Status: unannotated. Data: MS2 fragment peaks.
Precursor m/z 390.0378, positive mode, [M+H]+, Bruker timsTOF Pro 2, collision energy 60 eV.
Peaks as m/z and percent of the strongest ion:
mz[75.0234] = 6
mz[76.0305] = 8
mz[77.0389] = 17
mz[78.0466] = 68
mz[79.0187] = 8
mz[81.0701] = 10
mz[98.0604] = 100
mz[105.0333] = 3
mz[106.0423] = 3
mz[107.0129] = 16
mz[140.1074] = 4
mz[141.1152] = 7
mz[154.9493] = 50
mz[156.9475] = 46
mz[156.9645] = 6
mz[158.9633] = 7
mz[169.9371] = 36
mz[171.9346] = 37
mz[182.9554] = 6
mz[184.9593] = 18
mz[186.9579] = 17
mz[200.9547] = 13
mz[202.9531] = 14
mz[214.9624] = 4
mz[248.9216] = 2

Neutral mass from [M+H]+: 390.0378 - 1.0073 = 389.0305 Da.
The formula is C15H20BrNO4S (+2.3 ppm, RDBE 6).
Given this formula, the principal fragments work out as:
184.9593 C7H6BrO+, loss of C8H15NO3S
169.9371 C6H3BrO+, loss of C9H18NO3S
154.9493 C6H4Br+, loss of C9H17NO4S
98.0604 C5H8NO+, loss of C10H13BrO3S
78.0466 C6H6+, loss of C9H15BrNO4S
Fragment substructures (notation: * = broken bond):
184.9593 *c1ccc(OC)c(Br)c1
169.9371 *Oc1ccc(*)cc1Br
154.9493 *c1ccc(*)c(Br)c1
Final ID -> COc1ccc(S(=O)(=O)N2CCOC3CCCCC32)cc1Br | C15H20BrNO4S
